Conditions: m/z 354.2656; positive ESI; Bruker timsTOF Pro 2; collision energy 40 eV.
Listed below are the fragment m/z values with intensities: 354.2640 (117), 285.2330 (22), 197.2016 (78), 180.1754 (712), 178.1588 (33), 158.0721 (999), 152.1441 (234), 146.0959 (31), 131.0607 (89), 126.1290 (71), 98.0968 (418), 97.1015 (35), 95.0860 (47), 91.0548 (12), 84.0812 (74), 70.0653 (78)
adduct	[M+H]+
neutral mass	353.2579
precursor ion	C21H32N5+
fragments	197.2016 C12H25N2+; 180.1754 C12H22N+; 158.0721 C9H8N3+; 152.1441 C10H18N+; 98.0968 C6H12N+
diagnostic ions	84.0812 = tetrahydropyridinium (piperidine type)
formula	C21H31N5
rdbe	9
groups	secondary amine, tertiary amine, benzene ring, piperidine
name	1-(cyclohexylmethyl)-N-[phenyl(4H-1,2,4-triazol-3-yl)methyl]piperidin-4-amine
smiles	c1ccc(C(NC2CCN(CC3CCCCC3)CC2)c2nnc[nH]2)cc1
